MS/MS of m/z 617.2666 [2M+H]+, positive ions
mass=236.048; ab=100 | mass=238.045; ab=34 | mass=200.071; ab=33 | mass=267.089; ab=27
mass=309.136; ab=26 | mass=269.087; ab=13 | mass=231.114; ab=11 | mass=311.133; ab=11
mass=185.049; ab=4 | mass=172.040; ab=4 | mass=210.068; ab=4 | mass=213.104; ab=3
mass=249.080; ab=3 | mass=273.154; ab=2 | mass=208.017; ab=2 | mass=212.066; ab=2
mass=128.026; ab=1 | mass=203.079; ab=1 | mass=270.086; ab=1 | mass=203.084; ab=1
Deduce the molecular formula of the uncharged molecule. C16H21ClN2O2
Putative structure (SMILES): CC(C)N(C)C(=O)c1ccc(Cl)c(NC(=O)C2CCC2)c1
Instrument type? Bruker timsTOF Pro 2
CE: 60 eV
CCS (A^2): 241.1
